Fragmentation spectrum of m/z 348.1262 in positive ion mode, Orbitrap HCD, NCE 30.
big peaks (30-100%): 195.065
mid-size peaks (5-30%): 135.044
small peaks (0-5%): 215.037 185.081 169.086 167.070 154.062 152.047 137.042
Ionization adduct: [M+H]+
Candidate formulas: C18H21NO4S (-0.6 ppm), C13H22ClN5O2S (+1.9 ppm), C11H24ClFN3O4P (+3.5 ppm); 37 CHNOPSFCl formulas within 5 ppm
Molecular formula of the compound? C18H21NO4S
Which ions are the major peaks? 195.065 C10H11O4+, 135.044 C8H7O2+
What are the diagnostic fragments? 135.044 = methylenedioxybenzyl or methoxybenzoyl
Molecular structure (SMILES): COc1cc(C(=O)NCC2(c3cccs3)CC2)cc(OC)c1OC
